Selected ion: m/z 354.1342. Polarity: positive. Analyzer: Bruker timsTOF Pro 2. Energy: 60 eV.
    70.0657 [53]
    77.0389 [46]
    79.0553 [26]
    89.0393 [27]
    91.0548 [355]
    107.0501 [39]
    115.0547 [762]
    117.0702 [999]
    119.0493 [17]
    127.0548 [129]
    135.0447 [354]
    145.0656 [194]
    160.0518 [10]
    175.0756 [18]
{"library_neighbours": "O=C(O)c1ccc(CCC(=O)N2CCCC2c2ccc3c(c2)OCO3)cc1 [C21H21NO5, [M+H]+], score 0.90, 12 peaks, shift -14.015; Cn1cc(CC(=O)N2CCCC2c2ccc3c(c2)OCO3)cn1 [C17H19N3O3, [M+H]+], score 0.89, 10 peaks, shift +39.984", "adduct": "[M+H]+", "candidate_formulas": "C20H19NO5 (+1.7 ppm), C9H22ClF2N5O5 (-2.3 ppm), C9H18F2N9O2P (-5.6 ppm), C9H21F2N3O9 (+6.6 ppm); 75 CHNOPSFCl formulas within 10 ppm", "formula": "C20H19NO5", "precursor_ion": "C20H20NO5+", "groups": "carboxylic acid; amide; benzene ring; pyrrolidine", "smiles": "O=C(O)c1cccc(CC(=O)N2CCCC2c2ccc3c(c2)OCO3)c1", "name": "3-{2-[2-(1,3-dioxaindan-5-yl)pyrrolidin-1-yl]-2-oxoethyl}benzoic acid"}
